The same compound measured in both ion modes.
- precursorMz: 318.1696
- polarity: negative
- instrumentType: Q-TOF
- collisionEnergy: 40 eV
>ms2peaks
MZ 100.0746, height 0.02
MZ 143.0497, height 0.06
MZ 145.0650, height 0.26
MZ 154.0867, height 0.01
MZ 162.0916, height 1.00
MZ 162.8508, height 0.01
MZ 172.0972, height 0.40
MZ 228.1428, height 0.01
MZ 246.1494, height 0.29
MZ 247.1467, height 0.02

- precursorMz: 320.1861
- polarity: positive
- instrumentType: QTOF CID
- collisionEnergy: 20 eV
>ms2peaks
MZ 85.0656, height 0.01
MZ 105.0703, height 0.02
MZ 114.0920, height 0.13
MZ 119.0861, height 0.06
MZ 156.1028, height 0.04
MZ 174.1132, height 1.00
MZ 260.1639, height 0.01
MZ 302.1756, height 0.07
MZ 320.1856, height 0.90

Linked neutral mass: 319.1769 from 318.1696 as [M-H]-, 319.1788 from 320.1861 as [M+H]+
- Predicted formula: C18H25NO4
- Can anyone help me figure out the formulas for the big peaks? from the [M+H]+ precursor, 302.1756 C18H24NO3+; 174.1132 C8H16NO3+; 156.1028 C8H14NO2+; 119.0861 C9H11+; 114.0920 C6H12NO+
- Structure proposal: Cc1ccccc1CCC(=O)N(CCC(=O)O)CC1CCCO1
